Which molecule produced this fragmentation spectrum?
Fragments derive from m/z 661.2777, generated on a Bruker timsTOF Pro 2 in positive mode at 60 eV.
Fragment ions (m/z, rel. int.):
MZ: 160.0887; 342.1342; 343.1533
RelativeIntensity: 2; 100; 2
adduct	[2M+Na]+
formula	C15H18FN5O2
smiles	Cc1noc(C)c1C(=O)NCC1CC(F)CN1c1cccnn1
